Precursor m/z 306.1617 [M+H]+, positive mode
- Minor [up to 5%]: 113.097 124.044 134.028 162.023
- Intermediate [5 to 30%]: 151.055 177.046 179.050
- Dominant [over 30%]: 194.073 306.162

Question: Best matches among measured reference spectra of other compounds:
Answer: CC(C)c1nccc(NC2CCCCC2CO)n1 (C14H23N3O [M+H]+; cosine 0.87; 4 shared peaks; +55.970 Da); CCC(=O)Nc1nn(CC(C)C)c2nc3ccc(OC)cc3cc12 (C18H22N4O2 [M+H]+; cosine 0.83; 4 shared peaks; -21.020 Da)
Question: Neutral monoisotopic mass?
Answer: 305.1540
Question: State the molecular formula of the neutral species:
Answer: C16H20FN3O2
Question: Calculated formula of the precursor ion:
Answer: C16H21FN3O2+
Question: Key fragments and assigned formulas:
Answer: 194.073 C9H9FN3O+, 177.046 C9H6FN2O+
Question: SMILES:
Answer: CCCC1(Nc2ncnc3c(F)c(OC)ccc23)CCOC1
Question: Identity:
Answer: 8-fluoro-7-methoxy-N-(3-propyloxolan-3-yl)quinazolin-4-amine
Question: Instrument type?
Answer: Bruker timsTOF Pro 2
Question: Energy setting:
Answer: stepped 20/40/60 eV
Question: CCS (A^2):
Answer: 172.3
